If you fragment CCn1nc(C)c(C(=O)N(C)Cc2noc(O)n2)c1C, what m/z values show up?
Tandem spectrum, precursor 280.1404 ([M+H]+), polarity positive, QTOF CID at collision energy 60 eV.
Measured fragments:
MINOR [<5%]: m/z 82.030,122.048,124.101 [C7H12N2+],95.061 [C5H7N2+],151.087 [C8H11N2O+]
MODERATE [5-30%]: m/z 109.077 [C6H9N2+],97.077 [C5H9N2+]
MAJOR [>30%]: m/z 123.056 [C6H7N2O+]
Collision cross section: 168.0
